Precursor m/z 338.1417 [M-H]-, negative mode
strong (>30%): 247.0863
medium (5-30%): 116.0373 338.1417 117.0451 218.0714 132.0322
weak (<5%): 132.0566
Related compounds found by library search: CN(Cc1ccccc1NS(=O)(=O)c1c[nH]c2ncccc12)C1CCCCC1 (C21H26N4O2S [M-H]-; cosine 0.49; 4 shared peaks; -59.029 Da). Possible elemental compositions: C10H22FN7O3S (+0.3 ppm), C10H19F6N5O (-1.2 ppm), C21H17N5 (+1.7 ppm), C13H27ClN3O3P (+3.3 ppm); 20 CHNOPSFCl formulas within 5 ppm. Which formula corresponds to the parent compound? C21H17N5. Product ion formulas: 247.0863 C14H9N5-. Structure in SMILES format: c1ccc(Cn2c3ccccc3n3c(Nc4ccccc4)nnc23)cc1. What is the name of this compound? 9-benzyl-N-phenyl-9H-[1,2,4]triazolo[4,3-a]benzimidazol-3-amine. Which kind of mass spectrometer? Orbitrap ID-X. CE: NCE 20/30/60 merged.
